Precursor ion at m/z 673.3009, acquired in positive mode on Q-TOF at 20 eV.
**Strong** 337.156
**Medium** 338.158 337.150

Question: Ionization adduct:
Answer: [2M+H]+
Question: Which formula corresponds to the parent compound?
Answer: C20H20N2O3
Question: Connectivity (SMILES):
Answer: NC(=O)C1CCN(C(=O)C2c3ccccc3Oc3ccccc32)CC1
